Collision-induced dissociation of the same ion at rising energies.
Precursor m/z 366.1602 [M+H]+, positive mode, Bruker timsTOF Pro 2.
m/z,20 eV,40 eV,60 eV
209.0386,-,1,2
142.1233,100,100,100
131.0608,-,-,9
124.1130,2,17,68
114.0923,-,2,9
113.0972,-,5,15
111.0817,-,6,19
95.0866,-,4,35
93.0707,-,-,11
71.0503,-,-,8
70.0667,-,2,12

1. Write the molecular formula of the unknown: C16H23N5O3S
2. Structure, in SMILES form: CCC1(CO)CCCN1Cc1nnnn1-c1ccc(S(C)(=O)=O)cc1
